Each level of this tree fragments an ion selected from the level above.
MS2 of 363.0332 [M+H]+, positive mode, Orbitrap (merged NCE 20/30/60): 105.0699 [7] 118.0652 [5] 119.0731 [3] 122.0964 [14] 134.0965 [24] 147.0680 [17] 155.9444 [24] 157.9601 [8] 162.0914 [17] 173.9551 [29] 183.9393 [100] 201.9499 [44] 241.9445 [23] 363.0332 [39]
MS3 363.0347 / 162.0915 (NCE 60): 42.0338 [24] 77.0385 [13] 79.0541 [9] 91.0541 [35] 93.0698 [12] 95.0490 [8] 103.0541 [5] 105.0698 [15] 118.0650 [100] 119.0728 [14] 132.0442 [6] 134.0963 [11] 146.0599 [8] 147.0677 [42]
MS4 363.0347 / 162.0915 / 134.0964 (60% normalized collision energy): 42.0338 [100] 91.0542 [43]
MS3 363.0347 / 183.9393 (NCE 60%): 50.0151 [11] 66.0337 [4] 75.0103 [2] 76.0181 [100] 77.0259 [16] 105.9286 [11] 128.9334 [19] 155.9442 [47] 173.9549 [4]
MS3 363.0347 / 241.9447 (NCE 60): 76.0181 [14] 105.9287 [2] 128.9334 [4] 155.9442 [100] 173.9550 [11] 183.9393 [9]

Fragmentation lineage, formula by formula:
C16H16BrN2O3+, minus C6H4BrNO2 gives C10H12NO+, minus CO gives C9H12N+
C16H16BrN2O3+, minus C10H13NO2 gives C6H3BrNO+
C16H16BrN2O3+, minus C8H11N gives C8H5BrNO3+
Question: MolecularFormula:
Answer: C16H15BrN2O3
Question: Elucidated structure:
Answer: Cc1cccc(N(C)C(=O)COC(=O)c2cncc(Br)c2)c1
